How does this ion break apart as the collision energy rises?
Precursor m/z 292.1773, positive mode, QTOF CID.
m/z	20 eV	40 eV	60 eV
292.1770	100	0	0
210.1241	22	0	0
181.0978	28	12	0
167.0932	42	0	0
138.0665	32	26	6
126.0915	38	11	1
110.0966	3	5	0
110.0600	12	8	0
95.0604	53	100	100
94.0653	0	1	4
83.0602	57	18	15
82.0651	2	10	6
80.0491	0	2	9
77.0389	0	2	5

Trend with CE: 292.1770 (C14H22N5O2+) dominant early, 95.0604 (C5H7N2+) dominant late.
- Ion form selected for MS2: [M+H]+
- Neutral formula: C14H21N5O2
- Elucidated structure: CCc1noc(CC)c1CNC(=O)NCc1cnn(C)c1
